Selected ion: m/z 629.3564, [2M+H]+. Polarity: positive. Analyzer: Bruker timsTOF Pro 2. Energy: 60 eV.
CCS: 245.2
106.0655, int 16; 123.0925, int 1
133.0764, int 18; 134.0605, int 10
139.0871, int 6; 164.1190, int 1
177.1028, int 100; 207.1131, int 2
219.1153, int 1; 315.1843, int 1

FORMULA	C17H22N4O2
NAME	3-(3,5-dimethyl-1H-pyrazol-4-yl)-4-(3,5-dimethylpyridine-2-carbonyl)morpholine
SMILES	C1OCCN(C(=O)c2ncc(C)cc2C)C1c1c(C)n[nH]c1C
